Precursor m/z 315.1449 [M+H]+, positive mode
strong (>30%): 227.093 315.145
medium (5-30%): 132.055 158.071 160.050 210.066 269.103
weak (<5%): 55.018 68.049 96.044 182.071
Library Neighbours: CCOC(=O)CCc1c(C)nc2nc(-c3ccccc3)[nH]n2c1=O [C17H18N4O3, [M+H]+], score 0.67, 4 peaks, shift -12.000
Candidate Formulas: C16H18N4O3 (-0.8 ppm), C12H22F3N2O2P (+1.7 ppm), C15H22O7 (+3.4 ppm), C9H15FN10O2 (+4.1 ppm), C16H21ClF2N2 (+4.7 ppm); 22 CHNOPSFCl formulas within 5 ppm
Formula: C16H18N4O3
Precursor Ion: C16H19N4O3+
Fragments: 269.103 C14H13N4O2+; 227.093 C12H11N4O+; 210.066 C12H8N3O+
Groups: ester; benzene ring; imidazole; pyrazole
Smiles: CCOC(=O)CCc1c(C)[nH]n(-c2nc3ccccc3[nH]2)c1=O
Instrument: Orbitrap ID-X
Collision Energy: stepped or merged NCE 20/30/60
